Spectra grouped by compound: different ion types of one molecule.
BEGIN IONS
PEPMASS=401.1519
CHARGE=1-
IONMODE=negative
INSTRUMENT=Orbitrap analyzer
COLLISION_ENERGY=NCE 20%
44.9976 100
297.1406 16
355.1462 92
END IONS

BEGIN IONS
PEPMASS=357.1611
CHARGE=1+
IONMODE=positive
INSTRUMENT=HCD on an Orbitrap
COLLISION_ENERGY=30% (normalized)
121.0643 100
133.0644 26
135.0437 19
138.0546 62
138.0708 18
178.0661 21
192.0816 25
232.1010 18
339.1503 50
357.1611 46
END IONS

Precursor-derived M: 356.1537 from 401.1519 as [M+HCOO]-, 356.1538 from 357.1611 as [M+H]+.
Q: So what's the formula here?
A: C20H21FN2O3
Q: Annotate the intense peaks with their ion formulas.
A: from the [M+HCOO]- precursor, 355.1462 C20H20FN2O3-; 297.1406 C18H18FN2O-
Q: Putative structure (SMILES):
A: Cc1ccc(OCC(=O)NCC2CC(=O)N(c3ccc(F)cc3)C2)cc1
